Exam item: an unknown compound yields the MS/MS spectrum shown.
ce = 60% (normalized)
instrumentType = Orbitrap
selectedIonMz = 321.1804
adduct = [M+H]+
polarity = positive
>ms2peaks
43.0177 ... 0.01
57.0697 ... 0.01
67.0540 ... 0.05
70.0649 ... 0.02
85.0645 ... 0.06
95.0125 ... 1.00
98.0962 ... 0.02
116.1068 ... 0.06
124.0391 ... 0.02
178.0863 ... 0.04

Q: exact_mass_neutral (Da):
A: 320.1736
Q: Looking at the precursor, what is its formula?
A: C17H25N2O4+
Q: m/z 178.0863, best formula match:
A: C10H12NO2+
Q: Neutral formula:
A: C17H24N2O4
Q: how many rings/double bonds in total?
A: 7
Q: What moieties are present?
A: amide; piperidine; furan
Q: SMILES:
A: CN(CC1CCCO1)C(=O)C1CCN(C(=O)c2ccoc2)CC1
